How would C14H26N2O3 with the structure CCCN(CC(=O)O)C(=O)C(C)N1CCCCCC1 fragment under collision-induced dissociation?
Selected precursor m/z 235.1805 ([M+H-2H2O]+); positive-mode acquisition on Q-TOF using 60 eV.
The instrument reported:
67.054 ... 3 = C5H7+; 68.050 ... 27 = C4H6N+; 77.039 ... 30; 78.035 ... 4 = C5H4N+; 79.054 ... 37 = C6H7+; 80.050 ... 100 = C5H6N+; 81.057 ... 57 = C5H7N+; 94.065 ... 52 = C6H8N+; 96.081 ... 17 = C6H10N+; 108.083 ... 2; 110.098 ... 3 = C7H12N+
